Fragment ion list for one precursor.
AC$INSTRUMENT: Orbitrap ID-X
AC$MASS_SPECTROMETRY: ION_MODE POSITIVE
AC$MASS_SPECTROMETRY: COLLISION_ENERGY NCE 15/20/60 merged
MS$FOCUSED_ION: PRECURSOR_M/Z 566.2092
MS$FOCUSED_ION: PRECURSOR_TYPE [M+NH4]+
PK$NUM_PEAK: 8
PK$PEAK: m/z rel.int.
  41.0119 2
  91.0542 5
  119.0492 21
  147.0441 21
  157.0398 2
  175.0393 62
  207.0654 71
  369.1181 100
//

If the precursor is [M+NH4]+, then M = 566.2092 - 18.0338 = 548.1754 Da.
Exam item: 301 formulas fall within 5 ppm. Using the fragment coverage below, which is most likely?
C26H25FN8O3S -0.1 ppm, 99%
C24H28N4O11 -0.2 ppm, 99%
C20H24F4N8O6 -0.2 ppm, 99%
C23H32O15 +2.3 ppm, 98%
Tied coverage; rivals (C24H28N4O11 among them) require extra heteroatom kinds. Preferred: C23H32O15, +2.3 ppm, RDBE 8.
Consistent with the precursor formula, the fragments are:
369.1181 C17H21O9+, loss of C6H15NO6
207.0654 C11H11O4+, loss of C12H25NO11
175.0393 C10H7O3+, loss of C13H29NO12
147.0441 C9H7O2+, loss of C14H29NO13; coumaroyl acylium
119.0492 C8H7O+, loss of C15H29NO14
Spectrum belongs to Sibiricose A6 (C23H32O15); structure given as COc1cc(C=CC(=O)OC2C(O)C(CO)OC2(CO)OC2OC(CO)C(O)C(O)C2O)cc(OC)c1O.
What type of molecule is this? Phenylpropanoids and polyketides > Cinnamic acids and derivatives > Hydroxycinnamic acids and derivatives
